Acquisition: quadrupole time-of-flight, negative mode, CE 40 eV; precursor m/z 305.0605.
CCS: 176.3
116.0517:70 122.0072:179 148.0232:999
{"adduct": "[M-H]-", "formula": "C14H14N2O4S", "fragments": "148.0232 C8H6NS-; 122.0072 C6H4NS-", "groups": "carboxylic acid; amide; morpholine; thiophene", "smiles": "O=C(O)C1CN(C(=O)c2sccc2-n2cccc2)CCO1"}
